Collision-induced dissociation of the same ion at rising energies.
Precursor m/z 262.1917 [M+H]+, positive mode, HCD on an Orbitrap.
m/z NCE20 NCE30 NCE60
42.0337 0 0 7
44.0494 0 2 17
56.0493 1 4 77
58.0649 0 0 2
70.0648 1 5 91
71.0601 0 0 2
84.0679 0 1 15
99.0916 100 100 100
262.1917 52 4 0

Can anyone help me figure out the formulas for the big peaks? 99.0916 C5H11N2+; 84.0679 C4H8N2+; 70.0648 C4H8N+; 56.0493 C3H6N+; 44.0494 C2H6N+
Neutral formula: C15H23N3O
Report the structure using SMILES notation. c1c(C)cc(C)c(NC(=O)CN2CCNCC2)c1C
